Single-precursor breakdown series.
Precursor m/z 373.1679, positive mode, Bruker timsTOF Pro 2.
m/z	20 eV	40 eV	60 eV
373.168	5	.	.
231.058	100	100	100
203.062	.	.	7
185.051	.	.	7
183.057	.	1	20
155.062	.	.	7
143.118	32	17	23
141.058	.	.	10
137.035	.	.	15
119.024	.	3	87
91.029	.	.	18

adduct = [M+H]+
fragments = 231.058 C12H8FN2O2+, 143.118 C7H15N2O+, 137.035 C6H5N2O2+, 119.024 C6H3N2O+, 91.029 C5H3N2+
formula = C19H21FN4O3
smiles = c1(Oc2cccc(F)c2)ccc(NC(=O)N2CCN3CCOCC3C2)cn1
name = N-[6-(3-fluorophenoxy)pyridin-3-yl]-octahydropyrazino[2,1-c][1,4]oxazine-8-carboxamide
